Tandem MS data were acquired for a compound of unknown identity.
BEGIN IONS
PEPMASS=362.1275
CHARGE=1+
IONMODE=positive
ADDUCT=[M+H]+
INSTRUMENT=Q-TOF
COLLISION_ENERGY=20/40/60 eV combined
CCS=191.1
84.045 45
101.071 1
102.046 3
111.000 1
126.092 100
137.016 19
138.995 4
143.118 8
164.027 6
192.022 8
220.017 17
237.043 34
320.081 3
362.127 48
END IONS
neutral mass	361.1193
precursor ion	C18H21ClN3O3+
fragments	237.043 C11H10ClN2O2+, 220.017 C11H7ClNO2+, 192.022 C10H7ClNO+, 164.027 C9H7ClN+, 143.118 C7H15N2O+, 126.092 C7H12NO+, 84.045 C4H6NO+
formula	C18H20ClN3O3
smiles	CC(C)N1CC(NC(=O)Cc2coc(-c3ccc(Cl)cc3)n2)CC1=O
